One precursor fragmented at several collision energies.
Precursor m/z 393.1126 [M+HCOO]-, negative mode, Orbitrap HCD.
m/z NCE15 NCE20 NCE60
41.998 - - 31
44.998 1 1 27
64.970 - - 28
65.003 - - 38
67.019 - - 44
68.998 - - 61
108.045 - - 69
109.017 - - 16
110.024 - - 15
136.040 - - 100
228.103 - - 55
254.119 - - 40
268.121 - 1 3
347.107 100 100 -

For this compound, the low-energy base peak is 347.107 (C17H19N2O4S-) and the high-energy base peak is 136.040 (C7H6NO2-).
- What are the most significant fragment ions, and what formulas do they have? 347.107 C17H19N2O4S-; 254.119 C16H16NO2-; 228.103 C14H14NO2-; 136.040 C7H6NO2-; 110.024 C5H4NO2-; 109.017 C5H3NO2-; 108.045 C6H6NO-; 67.019 C4H3O-
- Which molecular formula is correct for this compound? C17H20N2O4S
- Assigned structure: CNS(=O)(=O)c1cc(C(=O)N2CCC(c3ccccc3C)C2)co1
